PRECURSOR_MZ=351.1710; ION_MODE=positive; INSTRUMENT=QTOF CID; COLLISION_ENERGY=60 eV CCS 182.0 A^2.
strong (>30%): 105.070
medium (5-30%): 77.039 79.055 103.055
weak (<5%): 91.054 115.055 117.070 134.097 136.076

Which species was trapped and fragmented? [M+H]+
Candidate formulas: C21H22N2O3 (+1.9 ppm), C17H26F3O2P (+4.2 ppm), C11H23ClF4N6 (+8.1 ppm); 55 CHNOPSFCl formulas within 10 ppm
Molecular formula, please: C21H22N2O3
List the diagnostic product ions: 77.039 = phenyl
Resolved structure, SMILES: O=C1CC(C(=O)N2CCOc3ccccc32)CN1CCc1ccccc1
